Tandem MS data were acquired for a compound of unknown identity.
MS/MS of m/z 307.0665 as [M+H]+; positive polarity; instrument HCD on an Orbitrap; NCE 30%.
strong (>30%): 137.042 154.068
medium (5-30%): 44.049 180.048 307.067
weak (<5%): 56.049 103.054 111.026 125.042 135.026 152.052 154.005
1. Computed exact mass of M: 306.0594
2. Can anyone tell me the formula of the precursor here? C15H16ClN2OS+
3. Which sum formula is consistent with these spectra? C15H15ClN2OS
4. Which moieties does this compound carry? urea; benzene ring; pyrrolidine; thiophene; aryl chloride
5. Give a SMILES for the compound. O=C(Nc1cccc(Cl)c1)N1CCC(c2ccsc2)C1
